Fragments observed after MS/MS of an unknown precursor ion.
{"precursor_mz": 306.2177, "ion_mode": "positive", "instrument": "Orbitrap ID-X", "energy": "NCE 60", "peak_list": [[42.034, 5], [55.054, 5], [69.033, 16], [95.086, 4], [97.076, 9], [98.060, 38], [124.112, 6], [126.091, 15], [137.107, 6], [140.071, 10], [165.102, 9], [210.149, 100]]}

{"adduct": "[M+H]+", "neutral_mass": "305.2103", "precursor_ion": "C17H28N3O2+", "fragments": "210.149 C12H20NO2+, 140.071 C7H10NO2+, 126.091 C7H12NO+, 98.060 C5H8NO+, 69.033 C4H5O+", "formula": "C17H27N3O2", "rdbe": "6", "groups": "amide; piperidine; pyrazole", "smiles": "Cc1cc(C)n(CCCC(=O)N2CCC3(CCCO3)CC2)n1"}
